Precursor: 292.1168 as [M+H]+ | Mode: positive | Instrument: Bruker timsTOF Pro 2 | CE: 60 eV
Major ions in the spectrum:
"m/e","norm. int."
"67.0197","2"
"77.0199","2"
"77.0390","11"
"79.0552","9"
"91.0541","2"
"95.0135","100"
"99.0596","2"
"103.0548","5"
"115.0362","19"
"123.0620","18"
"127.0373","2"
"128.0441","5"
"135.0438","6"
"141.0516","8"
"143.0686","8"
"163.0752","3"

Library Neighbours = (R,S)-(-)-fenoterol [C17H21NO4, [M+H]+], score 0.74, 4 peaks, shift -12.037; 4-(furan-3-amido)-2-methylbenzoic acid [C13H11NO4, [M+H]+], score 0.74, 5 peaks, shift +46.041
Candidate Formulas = C13H16F3NO3 (+4.5 ppm), C9H15F2N7S (+6.0 ppm), C7H17F3N5O2P (+8.0 ppm), C6H13F4N7O2 (+9.7 ppm); 31 CHNOPSFCl formulas within 10 ppm
Formula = C13H16F3NO3
Fragments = 141.0516 C8H7F2+, 135.0438 C8H7O2+, 77.0390 C6H5+
Groups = amide, alcohol, furan, trifluoromethyl
Smiles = O=C(NCC1(O)CCCC(C(F)(F)F)C1)c1ccco1
